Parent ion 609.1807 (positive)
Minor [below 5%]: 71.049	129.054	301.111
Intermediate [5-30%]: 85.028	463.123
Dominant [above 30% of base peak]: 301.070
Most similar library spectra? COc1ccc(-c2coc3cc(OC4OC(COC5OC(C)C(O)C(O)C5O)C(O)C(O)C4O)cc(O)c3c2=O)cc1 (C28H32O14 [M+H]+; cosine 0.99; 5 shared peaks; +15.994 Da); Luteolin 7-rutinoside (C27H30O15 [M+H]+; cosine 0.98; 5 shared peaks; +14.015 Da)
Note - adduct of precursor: [M+H]+
Provide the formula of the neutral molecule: C28H32O15
Note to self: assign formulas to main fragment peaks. 463.123 C22H23O11+, 301.070 C16H13O6+, 129.054 C6H9O3+, 85.028 C4H5O2+, 71.049 C4H7O+
Q: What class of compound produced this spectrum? Flavonoid glycosides
How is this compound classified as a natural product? Shikimates and Phenylpropanoids > Flavonoids
Groups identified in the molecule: phenol, alcohol, methoxy, glycoside, benzene ring
Identified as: diosmin
Write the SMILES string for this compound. COc1ccc(-c2cc(=O)c3c(O)cc(OC4OC(COC5OC(C)C(O)C(O)C5O)C(O)C(O)C4O)cc3o2)cc1O
Taxa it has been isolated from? Citrus reticulata, Citrus deliciosa, Pratia nummularia and 18 more
Which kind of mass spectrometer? Orbitrap ID-X
Which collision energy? NCE 20
